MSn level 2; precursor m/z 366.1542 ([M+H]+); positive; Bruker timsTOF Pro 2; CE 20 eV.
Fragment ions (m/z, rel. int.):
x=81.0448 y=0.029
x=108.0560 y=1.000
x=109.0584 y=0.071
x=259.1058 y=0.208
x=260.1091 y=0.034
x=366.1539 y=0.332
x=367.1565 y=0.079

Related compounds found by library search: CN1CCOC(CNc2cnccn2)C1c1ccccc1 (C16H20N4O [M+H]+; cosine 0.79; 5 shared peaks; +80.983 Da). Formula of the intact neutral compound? C17H18F3N5O. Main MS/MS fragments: 259.1058 C12H14F3N2O+; 108.0560 C5H6N3+. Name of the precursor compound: 5-({4-[3-(trifluoromethyl)benzoyl]piperazin-1-yl}methyl)pyrazin-2-amine. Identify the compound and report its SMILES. Nc1cnc(CN2CCN(C(=O)c3cccc(C(F)(F)F)c3)CC2)cn1.
